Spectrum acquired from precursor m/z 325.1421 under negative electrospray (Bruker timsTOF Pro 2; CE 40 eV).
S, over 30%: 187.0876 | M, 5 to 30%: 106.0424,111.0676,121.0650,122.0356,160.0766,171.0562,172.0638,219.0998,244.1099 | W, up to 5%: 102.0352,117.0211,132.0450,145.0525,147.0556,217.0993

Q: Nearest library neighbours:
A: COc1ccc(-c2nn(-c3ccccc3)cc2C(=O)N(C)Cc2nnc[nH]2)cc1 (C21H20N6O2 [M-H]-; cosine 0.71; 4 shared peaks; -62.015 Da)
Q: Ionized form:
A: [M-H]-
Q: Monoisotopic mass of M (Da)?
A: 326.1491
Q: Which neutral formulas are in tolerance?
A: C16H18N6O2 (+0.8 ppm), C13H27FN2O2S2 (-1.3 ppm), C18H24F2OS (-6.8 ppm), C11H24FN4O4P (-7.8 ppm); 44 CHNOPSFCl formulas within 10 ppm
Q: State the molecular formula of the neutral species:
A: C16H18N6O2
Q: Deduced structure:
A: COc1ccc(Cn2cc(C(=O)N(C)Cc3nnc[nH]3)cn2)cc1
